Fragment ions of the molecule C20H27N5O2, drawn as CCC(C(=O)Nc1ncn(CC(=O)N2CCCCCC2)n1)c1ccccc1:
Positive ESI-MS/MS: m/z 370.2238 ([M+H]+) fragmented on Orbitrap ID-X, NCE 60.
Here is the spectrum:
STRONG: [91.0539 [C7H7+] 98.0961 [C6H12N+]]
MEDIUM: [44.0493 [C2H6N+] 55.0539 [C4H7+] 58.0648 [C3H8N+] 97.0505 [C3H5N4+] 100.1118 [C6H14N+] 112.1117 [C7H14N+] 125.0452 [C4H5N4O+] 224.1510 [C10H18N5O+]]
WEAK: [56.0492 [C3H6N+] 81.0695 [C6H9+] 140.1069 [C8H14NO+]]
